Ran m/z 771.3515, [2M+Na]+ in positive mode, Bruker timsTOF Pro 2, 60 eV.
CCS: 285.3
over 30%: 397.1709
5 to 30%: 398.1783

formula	C18H25F3N2O3
fragments	397.1709 C18H25F3N2NaO3+
